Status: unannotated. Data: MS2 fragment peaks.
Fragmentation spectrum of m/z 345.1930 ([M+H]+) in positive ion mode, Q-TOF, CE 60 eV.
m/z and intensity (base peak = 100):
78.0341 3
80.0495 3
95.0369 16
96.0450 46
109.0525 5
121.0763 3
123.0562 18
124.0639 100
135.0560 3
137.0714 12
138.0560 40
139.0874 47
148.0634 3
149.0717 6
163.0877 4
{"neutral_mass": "344.1848", "formula": "C18H24N4O3", "groups": "amide, aniline nitrogen, pyridine, pyrrolidine", "smiles": "C1CN(C(=O)c2cc(CCC)on2)CC1Oc1cccnc1N(C)C"}
